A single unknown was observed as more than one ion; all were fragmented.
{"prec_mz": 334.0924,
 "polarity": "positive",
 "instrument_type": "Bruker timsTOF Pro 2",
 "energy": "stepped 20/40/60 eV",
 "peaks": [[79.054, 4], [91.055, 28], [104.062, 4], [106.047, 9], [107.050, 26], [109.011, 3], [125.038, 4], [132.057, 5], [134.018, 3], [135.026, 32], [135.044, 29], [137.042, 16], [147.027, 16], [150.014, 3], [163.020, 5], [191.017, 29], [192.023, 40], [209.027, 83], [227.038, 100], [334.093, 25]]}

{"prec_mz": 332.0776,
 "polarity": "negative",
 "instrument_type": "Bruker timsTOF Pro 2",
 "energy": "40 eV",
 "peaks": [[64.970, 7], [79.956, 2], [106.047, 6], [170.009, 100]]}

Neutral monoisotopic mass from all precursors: 333.0851 from 334.0924 as [M+H]+; 333.0849 from 332.0776 as [M-H]-.
Q: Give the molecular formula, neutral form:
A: C14H17F2NO4S
Q: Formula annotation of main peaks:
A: from the [M-H]- precursor, 170.009 C4H6F2NO2S-; 106.047 C4H6F2N-; 64.970 HO2S-
Q: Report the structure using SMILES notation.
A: CC(C)c1ccc(C(=O)O)cc1S(=O)(=O)N1CC(F)C(F)C1
